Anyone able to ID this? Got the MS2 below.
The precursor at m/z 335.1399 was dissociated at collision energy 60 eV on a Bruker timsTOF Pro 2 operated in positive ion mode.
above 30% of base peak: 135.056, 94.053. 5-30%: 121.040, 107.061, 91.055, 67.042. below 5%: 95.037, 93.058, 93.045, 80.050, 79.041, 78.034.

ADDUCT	[M+H]+
FORMULA	C20H18N2O3
SMILES	O=C(COc1ccc(OCc2ccccc2)cc1)Nc1cccnc1
